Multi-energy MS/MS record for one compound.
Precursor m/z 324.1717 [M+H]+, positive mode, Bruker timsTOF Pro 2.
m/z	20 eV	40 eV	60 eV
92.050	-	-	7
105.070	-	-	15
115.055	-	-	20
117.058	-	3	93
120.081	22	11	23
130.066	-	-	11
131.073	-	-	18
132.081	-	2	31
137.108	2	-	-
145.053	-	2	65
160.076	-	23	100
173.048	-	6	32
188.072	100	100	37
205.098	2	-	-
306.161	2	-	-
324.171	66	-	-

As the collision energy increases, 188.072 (C11H10NO2+) gives way to 160.076 (C10H10NO+) as the dominant ion.
Fragment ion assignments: 188.072 C11H10NO2+; 173.048 C10H7NO2+; 160.076 C10H10NO+; 145.053 C9H7NO+; 132.081 C9H10N+; 131.073 C9H9N+; 130.066 C9H8N+; 120.081 C8H10N+. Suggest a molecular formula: C19H21N3O2. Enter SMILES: Cc1ccc(C(C)NC(=O)c2ccc3c(c2)C(C)(C)C(=O)N3)nc1.
